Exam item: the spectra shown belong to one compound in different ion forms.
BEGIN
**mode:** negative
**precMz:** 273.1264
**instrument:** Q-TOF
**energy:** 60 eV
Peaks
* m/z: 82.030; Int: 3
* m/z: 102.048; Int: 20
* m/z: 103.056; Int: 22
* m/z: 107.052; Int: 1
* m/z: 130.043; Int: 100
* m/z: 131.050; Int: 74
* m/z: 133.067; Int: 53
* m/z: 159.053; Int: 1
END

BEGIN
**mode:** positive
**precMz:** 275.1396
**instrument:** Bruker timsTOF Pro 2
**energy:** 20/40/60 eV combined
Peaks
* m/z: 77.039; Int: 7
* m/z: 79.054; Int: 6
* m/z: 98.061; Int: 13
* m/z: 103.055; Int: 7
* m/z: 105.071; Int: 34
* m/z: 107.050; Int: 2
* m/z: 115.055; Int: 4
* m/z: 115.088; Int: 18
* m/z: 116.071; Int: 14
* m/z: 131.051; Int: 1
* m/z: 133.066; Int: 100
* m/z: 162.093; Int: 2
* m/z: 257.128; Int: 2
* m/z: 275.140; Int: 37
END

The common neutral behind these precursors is 274.1337 from 273.1264 as [M-H]-; 274.1323 from 275.1396 as [M+H]+.
Formula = C15H18N2O3
Fragments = from the [M-H]- precursor, 133.067 C9H9O-; 131.050 C9H7O-; 130.043 C9H6O-; 103.056 C8H7-; 102.048 C8H6-
Smiles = NC(=O)CC1CN(C(=O)C2CCc3cccc(O)c32)C1
Name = 2-[1-(7-hydroxy-2,3-dihydro-1H-indene-1-carbonyl)azetidin-3-yl]acetamide
